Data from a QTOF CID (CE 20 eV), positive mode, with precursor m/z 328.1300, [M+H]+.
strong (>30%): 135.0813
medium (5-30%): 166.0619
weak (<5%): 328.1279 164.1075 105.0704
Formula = C17H17N3O4
Smiles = COc1ccc(C(C)C(=O)NCc2noc(-c3ccco3)n2)cc1
